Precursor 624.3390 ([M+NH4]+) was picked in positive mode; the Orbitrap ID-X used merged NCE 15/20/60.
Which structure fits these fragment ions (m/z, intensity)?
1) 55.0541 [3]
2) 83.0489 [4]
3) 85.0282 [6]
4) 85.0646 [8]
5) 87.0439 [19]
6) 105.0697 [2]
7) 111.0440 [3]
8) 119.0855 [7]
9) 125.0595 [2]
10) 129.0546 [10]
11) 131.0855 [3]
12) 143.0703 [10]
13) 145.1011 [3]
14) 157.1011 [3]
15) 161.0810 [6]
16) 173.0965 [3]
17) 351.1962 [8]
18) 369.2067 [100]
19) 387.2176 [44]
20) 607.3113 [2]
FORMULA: C32H46O11
SMILES: COC1C(O)C(C)OC(OC2C=C3C(OC(C)=O)CC4(O)C(CCC5(C)C(C6=CC(=O)OC6)CCC54O)C3(C)CC2)C1O
